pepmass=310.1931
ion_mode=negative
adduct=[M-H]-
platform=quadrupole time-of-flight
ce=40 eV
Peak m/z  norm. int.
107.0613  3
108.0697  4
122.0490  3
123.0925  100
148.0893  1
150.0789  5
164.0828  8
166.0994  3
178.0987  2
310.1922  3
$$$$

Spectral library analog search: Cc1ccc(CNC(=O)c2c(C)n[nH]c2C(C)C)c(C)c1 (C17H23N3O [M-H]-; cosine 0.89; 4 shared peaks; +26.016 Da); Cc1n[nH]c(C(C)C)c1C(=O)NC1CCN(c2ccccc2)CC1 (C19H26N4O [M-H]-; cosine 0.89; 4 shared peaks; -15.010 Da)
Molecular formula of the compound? C19H25N3O
Product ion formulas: 164.0828 C8H10N3O-, 150.0789 C8H10N2O-, 123.0925 C7H11N2-, 122.0490 C6H6N2O-, 108.0697 C6H8N2-
Note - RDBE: 9
Structural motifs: amide; benzene ring; pyrazole
Propose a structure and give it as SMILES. Cc1n[nH]c(C(C)C)c1C(=O)NCC1CCCc2ccccc21
Any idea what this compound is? 3-methyl-5-(propan-2-yl)-N-[(1,2,3,4-tetrahydronaphthalen-1-yl)methyl]-1H-pyrazole-4-carboxamide
